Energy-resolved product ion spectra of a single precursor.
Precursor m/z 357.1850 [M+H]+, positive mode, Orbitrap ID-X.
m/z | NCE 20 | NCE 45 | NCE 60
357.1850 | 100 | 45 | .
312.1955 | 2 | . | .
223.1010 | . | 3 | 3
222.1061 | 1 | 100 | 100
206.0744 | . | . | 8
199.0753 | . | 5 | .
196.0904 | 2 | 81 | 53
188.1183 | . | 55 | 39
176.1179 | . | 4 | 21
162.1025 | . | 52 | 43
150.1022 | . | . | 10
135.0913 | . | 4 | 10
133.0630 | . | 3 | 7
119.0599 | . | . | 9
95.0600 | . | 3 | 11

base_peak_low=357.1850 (C18H25N6S+); base_peak_high=222.1061 (C11H16N3S+)
fragments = 222.1061 C11H16N3S+; 196.0904 C9H14N3S+; 188.1183 C11H14N3+; 176.1179 C10H14N3+; 162.1025 C9H12N3+; 150.1022 C8H12N3+
formula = C18H24N6S
name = 4-[4-(2-cyclopropylpyrimidin-4-yl)piperazin-1-yl]-5,6-dimethyl-2-(methylsulfanyl)pyrimidine
smiles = CSc1nc(C)c(C)c(N2CCN(c3ccnc(C4CC4)n3)CC2)n1
